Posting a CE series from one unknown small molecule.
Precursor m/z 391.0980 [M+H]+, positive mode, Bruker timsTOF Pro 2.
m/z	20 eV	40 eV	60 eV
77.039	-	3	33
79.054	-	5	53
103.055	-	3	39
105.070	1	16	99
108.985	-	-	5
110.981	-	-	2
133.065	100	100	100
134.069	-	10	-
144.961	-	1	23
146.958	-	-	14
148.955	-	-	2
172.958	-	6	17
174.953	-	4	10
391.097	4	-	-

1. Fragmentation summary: 144.961 C6H3Cl2+, 133.065 C9H9O+, 105.070 C8H9+, 103.055 C8H7+, 79.054 C6H7+, 77.039 C6H5+
2. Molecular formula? C20H20Cl2N2O2
3. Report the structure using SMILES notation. CCc1ccc(C(=O)N2CCN(C(=O)c3ccc(Cl)c(Cl)c3)CC2)cc1
